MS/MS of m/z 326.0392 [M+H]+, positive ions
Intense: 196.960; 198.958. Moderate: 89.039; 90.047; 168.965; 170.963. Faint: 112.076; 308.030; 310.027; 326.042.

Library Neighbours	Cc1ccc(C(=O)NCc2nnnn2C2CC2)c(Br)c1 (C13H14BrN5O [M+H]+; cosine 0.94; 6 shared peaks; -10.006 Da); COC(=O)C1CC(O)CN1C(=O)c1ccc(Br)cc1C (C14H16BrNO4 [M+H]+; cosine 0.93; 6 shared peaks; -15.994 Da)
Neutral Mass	325.0314
Formula	C14H16BrNO3
Fragments	196.960 C8H6BrO+; 168.965 C7H6Br+; 90.047 C7H6+
Rdbe	7
Smiles	C1C(C(=O)O)CC1N(C)C(=O)c1ccc(C)cc1Br
Instrument	Bruker timsTOF Pro 2
Collision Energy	20/40/60 eV combined
Ccs	163.8
